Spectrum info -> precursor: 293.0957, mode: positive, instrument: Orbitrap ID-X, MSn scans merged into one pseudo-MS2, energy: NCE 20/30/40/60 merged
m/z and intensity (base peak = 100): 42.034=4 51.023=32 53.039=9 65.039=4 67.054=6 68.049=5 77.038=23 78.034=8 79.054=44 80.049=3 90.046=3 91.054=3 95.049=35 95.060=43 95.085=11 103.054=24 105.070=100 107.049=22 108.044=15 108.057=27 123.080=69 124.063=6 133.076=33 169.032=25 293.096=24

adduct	[M+H]+
candidate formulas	C12H10F2N6O (0.0 ppm), C14H16N2O3S (+0.9 ppm), C10H19ClF2O5 (-1.7 ppm), C17H12F4 (+3.1 ppm), C12H21O4PS (-4.8 ppm); 24 CHNOPSFCl formulas within 5 ppm
formula	C14H16N2O3S
precursor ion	C14H17N2O3S+
fragments	169.032 C8H9O2S+; 105.070 C8H9+; 103.054 C8H7+; 95.060 C5H7N2+; 77.038 C6H5+
diagnostic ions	77.038 = phenyl
groups	sulfonamide; benzene ring
smiles	Cc1ccc(S(=O)(=O)Nc2nocc2C2CC2)cc1C
